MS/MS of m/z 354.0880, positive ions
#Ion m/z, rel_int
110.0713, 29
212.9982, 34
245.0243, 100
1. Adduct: [M+H]+
2. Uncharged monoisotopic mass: 353.0810
3. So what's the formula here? C15H17Cl2N5O
4. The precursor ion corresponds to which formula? C15H18Cl2N5O+
5. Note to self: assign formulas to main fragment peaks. 245.0243 C10H11Cl2N2O+, 212.9982 C9H7Cl2N2+, 110.0713 C5H8N3+
6. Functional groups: methoxy, pyridine, pyrrolidine, aryl chloride
7. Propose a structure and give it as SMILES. COC1CC(c2nnc3n2CCC3)N(c2ncc(Cl)cc2Cl)C1
8. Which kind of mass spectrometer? Orbitrap ID-X
9. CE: NCE 30
